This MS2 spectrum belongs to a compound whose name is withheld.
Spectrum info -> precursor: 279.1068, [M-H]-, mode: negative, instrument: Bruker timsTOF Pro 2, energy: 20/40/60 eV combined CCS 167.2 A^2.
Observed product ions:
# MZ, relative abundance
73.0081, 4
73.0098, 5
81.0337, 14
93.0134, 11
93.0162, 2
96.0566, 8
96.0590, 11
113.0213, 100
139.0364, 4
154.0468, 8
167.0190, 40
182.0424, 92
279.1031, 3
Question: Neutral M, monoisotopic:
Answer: 280.1136
Question: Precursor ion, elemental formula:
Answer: C13H13F2N4O-
Question: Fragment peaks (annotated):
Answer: 182.0424 C9H6F2NO-, 154.0468 C8H6F2N-, 139.0364 C8H5F2-, 113.0213 C6H3F2-, 96.0566 C4H6N3-, 93.0134 C6H2F-, 73.0081 C6H-
Question: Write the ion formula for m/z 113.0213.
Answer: C6H3F2-
Question: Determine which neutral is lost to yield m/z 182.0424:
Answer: C4H7N3
Question: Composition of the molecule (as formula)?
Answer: C13H14F2N4O
Question: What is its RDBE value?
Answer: 8
Question: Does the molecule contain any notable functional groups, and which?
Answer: urea; benzene ring; pyrazole; aryl fluoride
Question: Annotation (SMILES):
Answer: CC(NC(=O)Nc1cnn(C)c1)c1ccc(F)c(F)c1
